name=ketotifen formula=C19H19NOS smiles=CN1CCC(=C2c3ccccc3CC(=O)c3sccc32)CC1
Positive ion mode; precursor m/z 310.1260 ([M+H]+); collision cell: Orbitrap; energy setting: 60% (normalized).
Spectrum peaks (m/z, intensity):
| m/z | rel. int. |
|---|---|
| 44.0493 | 174 |
| 68.0491 | 69 |
| 79.0538 | 54 |
| 81.0569 | 67 |
| 82.0648 | 223 |
| 94.0649 | 107 |
| 96.0804 | 999 |
| 97.0103 | 70 |
| 97.0883 | 74 |
| 129.0695 | 60 |
| 184.0340 | 63 |
| 185.0416 | 71 |
| 197.0418 | 91 |
| 213.0368 | 98 |
| 221.0417 | 62 |
| 234.0495 | 67 |
